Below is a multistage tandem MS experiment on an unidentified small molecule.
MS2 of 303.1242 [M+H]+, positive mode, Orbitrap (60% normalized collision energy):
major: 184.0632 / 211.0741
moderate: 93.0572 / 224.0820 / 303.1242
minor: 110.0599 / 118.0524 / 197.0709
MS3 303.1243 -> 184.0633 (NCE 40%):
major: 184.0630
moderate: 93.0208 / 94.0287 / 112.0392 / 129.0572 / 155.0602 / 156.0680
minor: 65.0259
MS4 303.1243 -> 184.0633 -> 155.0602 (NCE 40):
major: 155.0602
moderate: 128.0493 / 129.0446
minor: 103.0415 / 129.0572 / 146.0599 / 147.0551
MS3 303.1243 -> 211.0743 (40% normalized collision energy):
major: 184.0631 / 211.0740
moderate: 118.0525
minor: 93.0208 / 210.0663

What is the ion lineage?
C18H15N4O+ -(C6H6N)-> C12H9N3O+
Determine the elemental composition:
C18H14N4O
Q: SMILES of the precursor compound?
c1ccc(CNc2ccc(-c3nc4ncccc4o3)cc2)nc1
